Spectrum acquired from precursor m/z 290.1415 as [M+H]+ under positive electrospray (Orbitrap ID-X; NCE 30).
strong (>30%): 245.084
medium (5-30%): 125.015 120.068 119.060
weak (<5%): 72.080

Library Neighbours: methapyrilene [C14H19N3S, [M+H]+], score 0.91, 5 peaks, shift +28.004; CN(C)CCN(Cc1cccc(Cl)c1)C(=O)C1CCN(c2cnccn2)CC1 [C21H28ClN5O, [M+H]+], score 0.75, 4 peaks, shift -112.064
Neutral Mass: 289.1346
Formula: C16H20ClN3
Precursor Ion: C16H21ClN3+
Fragments: 245.084 C14H14ClN2+; 125.015 C7H6Cl+; 120.068 C7H8N2+
Neutral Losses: C2H7N (dimethylamine or ethylamine) to 245.084
Smiles: CN(C)CCN(Cc1ccc(Cl)cc1)c1ccccn1
Name: Chloropyramine
